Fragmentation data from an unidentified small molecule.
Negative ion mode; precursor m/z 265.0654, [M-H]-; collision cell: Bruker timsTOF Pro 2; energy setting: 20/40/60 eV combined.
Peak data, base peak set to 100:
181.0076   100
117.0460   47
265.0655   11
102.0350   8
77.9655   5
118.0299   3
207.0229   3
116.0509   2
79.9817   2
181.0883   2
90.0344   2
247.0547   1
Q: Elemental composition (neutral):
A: C12H14N2O3S
Q: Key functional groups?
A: alcohol; nitrile; sulfonamide; benzene ring
Q: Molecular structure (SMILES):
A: C1(NS(=O)(=O)c2cccc(C#N)c2)CC(C)(O)C1
